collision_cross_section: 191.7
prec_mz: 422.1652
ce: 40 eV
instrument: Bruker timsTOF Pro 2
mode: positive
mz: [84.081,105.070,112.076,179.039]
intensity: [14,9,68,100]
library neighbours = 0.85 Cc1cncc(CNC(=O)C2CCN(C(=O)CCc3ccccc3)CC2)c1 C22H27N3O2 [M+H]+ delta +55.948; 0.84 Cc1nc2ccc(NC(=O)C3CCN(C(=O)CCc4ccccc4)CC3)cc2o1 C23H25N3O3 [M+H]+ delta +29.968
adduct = [M+H]+
candidate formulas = C22H23N5O2S (+1.6 ppm), C19H27N5O2S2 (-6.4 ppm), C19H19N9O3 (-7.5 ppm), C14H28ClF3N5O2P (-10.0 ppm); 159 CHNOPSFCl formulas within 10 ppm
formula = C22H23N5O2S
fragments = 179.039 C7H7N4S+, 112.076 C6H10NO+, 105.070 C8H9+, 84.081 C5H10N+
diagnostic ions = 84.081 = tetrahydropyridinium (piperidine type)
smiles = c1(CCC(=O)N2CCC(C(=O)Nc3nnc(-c4ccccn4)s3)CC2)ccccc1
name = 1-(3-phenylpropanoyl)-N-[5-(pyridin-2-yl)-1,3,4-thiadiazol-2-yl]piperidine-4-carboxamide
